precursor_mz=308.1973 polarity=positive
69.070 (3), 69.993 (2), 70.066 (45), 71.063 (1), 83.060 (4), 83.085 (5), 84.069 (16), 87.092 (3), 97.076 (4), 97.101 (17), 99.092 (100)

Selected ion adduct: [M+H-NH3]+
Possible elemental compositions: C16H28N4O3 (+1.3 ppm), C10H29N8O2P (+4.5 ppm), C15H32O7 (+5.5 ppm), C16H28F4N2 (-7.1 ppm), C12H24N10O (+9.6 ppm); 18 CHNOPSFCl formulas within 10 ppm
Which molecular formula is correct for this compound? C16H28N4O3
Which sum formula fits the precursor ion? C16H26N3O3+
For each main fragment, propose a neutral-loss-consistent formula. 99.092 C5H11N2+; 97.101 C7H13+; 97.076 C5H9N2+; 87.092 C4H11N2+; 84.069 C4H8N2+; 83.085 C6H11+; 83.060 C4H7N2+; 70.066 C4H8N+
SMILES: C1CCCC(CC(=O)N2CCN(CCC(=O)NC(N)=O)CC2)C1
Any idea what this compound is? {3-[4-(2-cyclohexylacetyl)piperazin-1-yl]propanoyl}urea
MS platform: Bruker timsTOF Pro 2
Which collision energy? 60 eV
CCS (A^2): 183.0
